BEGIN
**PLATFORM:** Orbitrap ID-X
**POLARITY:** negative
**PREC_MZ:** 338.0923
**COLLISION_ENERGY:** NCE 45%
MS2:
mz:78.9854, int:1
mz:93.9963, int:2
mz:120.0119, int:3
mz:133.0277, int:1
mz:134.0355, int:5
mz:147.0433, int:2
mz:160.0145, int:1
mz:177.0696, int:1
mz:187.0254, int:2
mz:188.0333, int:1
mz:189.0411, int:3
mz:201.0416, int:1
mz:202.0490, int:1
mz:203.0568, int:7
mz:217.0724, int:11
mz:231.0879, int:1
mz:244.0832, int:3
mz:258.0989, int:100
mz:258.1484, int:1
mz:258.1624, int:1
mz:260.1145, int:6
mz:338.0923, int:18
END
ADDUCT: [M-H]-
FORMULA: C13H17N5O4S
SMILES: CC1CN(C(=O)c2cnc3[nH]c(=O)[nH]c3c2)CCN1S(C)(=O)=O
